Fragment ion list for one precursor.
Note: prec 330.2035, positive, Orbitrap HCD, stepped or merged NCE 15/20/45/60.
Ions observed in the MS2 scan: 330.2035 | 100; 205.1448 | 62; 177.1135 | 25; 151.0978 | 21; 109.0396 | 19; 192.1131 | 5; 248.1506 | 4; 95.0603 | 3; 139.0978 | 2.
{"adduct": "[M+H]+", "formula": "C16H23N7O", "groups": "amide, aniline nitrogen, piperidine, pyrazole, pyrimidine", "smiles": "CN(C)c1cc(N2CCCC(NC(=O)c3ccnn3C)C2)ncn1", "name": "N-{1-[6-(DIMETHYLAMINO)PYRIMIDIN-4-YL]PIPERIDIN-3-YL}-1-METHYL-1H-PYRAZOLE-5-CARBOXAMIDE"}
